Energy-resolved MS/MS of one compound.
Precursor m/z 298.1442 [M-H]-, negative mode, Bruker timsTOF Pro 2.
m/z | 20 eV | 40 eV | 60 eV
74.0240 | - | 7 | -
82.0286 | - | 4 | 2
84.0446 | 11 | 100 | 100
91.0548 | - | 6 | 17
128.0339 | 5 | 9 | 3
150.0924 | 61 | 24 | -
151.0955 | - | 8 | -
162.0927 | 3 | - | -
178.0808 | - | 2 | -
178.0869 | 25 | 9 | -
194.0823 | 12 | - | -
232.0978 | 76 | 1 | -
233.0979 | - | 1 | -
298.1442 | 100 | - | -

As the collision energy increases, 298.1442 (C18H20NO3-) gives way to 84.0446 (C4H6NO-) as the dominant ion.
Formula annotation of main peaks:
232.0978 C13H14NO3-; 194.0823 C10H12NO3-; 178.0869 C10H12NO2-; 150.0924 C9H12NO-; 91.0548 C7H7-; 84.0446 C4H6NO-
What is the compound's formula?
C18H21NO3
Translate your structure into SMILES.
c1ccccc1CCN(CC(=O)O)C(=O)C1CC2C=CC1C2
